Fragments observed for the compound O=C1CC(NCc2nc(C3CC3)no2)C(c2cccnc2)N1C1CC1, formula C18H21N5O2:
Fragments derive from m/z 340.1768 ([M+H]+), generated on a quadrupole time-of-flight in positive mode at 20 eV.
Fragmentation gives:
Mass	abundance
111.0562	0.03
145.0768	0.02
147.0924	0.04
159.0928	0.08
173.0716	0.07
173.1084	0.09
188.1191	0.12
201.1032	0.48
230.1293	0.97
283.1199	0.06
298.1672	0.04
340.1779	1.00
Ion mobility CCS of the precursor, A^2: 182.7
